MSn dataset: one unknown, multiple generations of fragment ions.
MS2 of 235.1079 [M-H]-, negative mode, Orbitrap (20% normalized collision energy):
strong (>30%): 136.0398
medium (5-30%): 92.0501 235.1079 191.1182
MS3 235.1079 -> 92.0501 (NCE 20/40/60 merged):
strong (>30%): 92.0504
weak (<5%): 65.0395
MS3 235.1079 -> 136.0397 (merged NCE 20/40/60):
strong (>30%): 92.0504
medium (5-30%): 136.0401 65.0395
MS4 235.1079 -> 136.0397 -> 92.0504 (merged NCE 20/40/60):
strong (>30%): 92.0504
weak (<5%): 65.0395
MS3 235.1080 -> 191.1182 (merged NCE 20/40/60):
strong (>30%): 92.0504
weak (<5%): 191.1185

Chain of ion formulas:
C12H15N2O3- -(C6H9NO3)-> C6H6N-
C12H15N2O3- -(C5H9NO)-> C7H6NO2- -(CO2)-> C6H6N-
C12H15N2O3- -(CO2)-> C11H15N2O-
formula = C12H16N2O3
smiles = CC(C)(C)NC(=O)Nc1cccc(C(=O)O)c1
